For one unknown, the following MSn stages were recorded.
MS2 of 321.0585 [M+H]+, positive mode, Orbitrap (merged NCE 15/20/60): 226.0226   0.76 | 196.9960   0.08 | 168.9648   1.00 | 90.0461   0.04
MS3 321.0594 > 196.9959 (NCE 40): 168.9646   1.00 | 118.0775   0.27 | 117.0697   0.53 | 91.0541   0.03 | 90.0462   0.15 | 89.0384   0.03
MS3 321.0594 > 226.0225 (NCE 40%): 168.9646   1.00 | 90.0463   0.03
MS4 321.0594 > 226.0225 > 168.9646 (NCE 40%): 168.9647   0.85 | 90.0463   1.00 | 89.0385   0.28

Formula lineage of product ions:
C15H18BrN2O+ -(C6H8N2O)-> C9H10Br+
C15H18BrN2O+ -(C5H5NO)-> C10H13BrN+ -(C3H7N)-> C7H6Br+
formula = C15H17BrN2O
smiles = CC(CNCc1ccc(Br)cc1)Oc1ccccn1
